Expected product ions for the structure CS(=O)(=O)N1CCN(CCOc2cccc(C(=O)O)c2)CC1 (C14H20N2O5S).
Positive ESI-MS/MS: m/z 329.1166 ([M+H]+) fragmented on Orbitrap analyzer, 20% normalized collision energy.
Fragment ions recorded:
m/z: 99.0916, intensity: 10; m/z: 112.0995, intensity: 5; m/z: 149.0713, intensity: 3; m/z: 191.0848, intensity: 16; m/z: 231.1131, intensity: 13; m/z: 232.1208, intensity: 66; m/z: 251.1391, intensity: 9; m/z: 311.1060, intensity: 4; m/z: 329.1165, intensity: 100
